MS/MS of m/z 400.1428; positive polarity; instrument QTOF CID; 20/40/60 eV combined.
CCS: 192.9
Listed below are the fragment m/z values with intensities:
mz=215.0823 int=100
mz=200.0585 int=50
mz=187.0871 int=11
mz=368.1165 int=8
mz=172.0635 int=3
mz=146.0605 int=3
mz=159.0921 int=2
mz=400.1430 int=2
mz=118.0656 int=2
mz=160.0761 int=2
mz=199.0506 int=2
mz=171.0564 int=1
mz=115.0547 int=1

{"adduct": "[M+H]+", "formula": "C21H22ClN3O3", "smiles": "COc1ccccc1-c1nn(C)cc1C(=O)NCC(OC)c1ccccc1Cl"}
